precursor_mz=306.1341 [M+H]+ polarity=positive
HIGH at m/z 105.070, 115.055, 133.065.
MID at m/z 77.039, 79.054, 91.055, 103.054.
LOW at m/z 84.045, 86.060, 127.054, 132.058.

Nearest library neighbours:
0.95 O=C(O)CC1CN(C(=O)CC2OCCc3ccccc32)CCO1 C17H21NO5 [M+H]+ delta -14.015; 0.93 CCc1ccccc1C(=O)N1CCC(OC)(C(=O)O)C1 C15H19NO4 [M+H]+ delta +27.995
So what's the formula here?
C16H19NO5
For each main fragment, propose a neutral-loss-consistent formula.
133.065 C9H9O+; 115.055 C9H7+; 105.070 C8H9+; 103.054 C8H7+; 77.039 C6H5+
Connectivity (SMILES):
O=C(O)C1CN(C(=O)CC2OCCc3ccccc32)CCO1
MS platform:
Bruker timsTOF Pro 2
Collision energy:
60 eV
Collision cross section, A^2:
164.8
